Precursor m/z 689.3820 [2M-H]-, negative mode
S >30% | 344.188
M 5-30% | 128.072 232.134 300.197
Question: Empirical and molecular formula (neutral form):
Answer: C20H27NO4
Question: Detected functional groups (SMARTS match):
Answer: carboxylic acid, amide, benzene ring, pyrrolidine
Question: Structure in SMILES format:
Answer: CC1(C(=O)O)CCN(C(=O)CCc2cccc(OC3CCCC3)c2)C1
Question: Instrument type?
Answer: Bruker timsTOF Pro 2
Question: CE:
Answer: stepped 20/40/60 eV
Question: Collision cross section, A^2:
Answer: 260.3
